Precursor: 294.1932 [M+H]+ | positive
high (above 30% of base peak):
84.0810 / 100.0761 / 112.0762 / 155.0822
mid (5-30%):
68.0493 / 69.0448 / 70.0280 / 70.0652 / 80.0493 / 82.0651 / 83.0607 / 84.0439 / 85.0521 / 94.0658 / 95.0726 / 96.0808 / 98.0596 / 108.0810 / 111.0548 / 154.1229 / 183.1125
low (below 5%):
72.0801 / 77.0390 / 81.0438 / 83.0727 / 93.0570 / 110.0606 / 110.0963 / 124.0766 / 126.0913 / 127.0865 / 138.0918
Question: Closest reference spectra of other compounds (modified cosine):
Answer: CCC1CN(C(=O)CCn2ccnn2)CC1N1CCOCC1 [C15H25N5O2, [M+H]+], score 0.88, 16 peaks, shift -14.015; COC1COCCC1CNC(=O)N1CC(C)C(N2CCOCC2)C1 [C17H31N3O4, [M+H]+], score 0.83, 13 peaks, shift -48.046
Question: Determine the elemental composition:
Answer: C14H23N5O2
Question: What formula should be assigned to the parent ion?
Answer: C14H24N5O2+
Question: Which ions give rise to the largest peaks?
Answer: 155.0822 C7H11N2O2+, 112.0762 C6H10NO+, 100.0761 C5H10NO+, 98.0596 C5H8NO+, 94.0658 C6H8N+, 84.0810 C5H10N+, 82.0651 C5H8N+, 70.0652 C4H8N+
Question: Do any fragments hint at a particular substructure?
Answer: 100.0761 = methylene-morpholinium, 70.0652 = pyrrolinium (proline/pyrrolidine immonium)
Question: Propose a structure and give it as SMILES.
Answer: N1(C2CN(C(=O)CCn3ccnn3)CC2C)CCOCC1
Question: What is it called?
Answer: 1-[3-methyl-4-(morpholin-4-yl)pyrrolidin-1-yl]-3-(1H-1,2,3-triazol-1-yl)propan-1-one
Question: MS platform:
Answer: Bruker timsTOF Pro 2
Question: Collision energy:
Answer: 60 eV
Question: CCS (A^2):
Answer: 159.9
